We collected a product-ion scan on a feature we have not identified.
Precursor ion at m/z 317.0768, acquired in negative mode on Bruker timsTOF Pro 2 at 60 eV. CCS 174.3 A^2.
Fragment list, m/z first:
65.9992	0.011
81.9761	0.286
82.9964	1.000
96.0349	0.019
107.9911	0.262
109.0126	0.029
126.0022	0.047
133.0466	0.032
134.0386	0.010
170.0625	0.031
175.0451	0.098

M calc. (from [M-H]-): 317.0768 + 1.0073 = 318.0841 Da
Of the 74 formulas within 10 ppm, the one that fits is C16H15FN2O2S (+0.8 ppm, RDBE 10).
Observed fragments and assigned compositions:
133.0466 C9H6F-, loss of C7H8N2O2S
126.0022 C5H4NOS-, loss of C11H10FNO
107.9911 C5H2NS-, loss of C11H12FNO2
82.9964 C4H3S-, loss of C12H11FN2O2
Taken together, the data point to CN1C(=O)CC(NC(=O)c2ccsc2)C1c1ccc(F)cc1 (C16H15FN2O2S).
